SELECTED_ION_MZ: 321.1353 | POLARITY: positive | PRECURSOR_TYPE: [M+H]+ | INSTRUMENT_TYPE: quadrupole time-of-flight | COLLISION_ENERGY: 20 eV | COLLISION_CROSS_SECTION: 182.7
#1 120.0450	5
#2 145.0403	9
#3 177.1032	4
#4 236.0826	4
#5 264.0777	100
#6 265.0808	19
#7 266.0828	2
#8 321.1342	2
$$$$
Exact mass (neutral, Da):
320.1273
Fragment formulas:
264.0777 C15H10N3O2+, 236.0826 C14H10N3O+, 177.1032 C10H13N2O+, 145.0403 C8H5N2O+, 120.0450 C7H6NO+
Loss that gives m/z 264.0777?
C3H7N
Which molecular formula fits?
C18H16N4O2
What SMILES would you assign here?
O=C(NC1CC1)c1cccc(NC(=O)c2n[nH]c3ccccc23)c1
